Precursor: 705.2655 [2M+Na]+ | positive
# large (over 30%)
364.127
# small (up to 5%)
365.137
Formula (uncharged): C18H19N3O4
Peak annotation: 364.127 C18H19N3NaO4+
Rings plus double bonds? 11
Which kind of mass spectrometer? Bruker timsTOF Pro 2
CE: 40 eV
CCS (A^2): 258.7
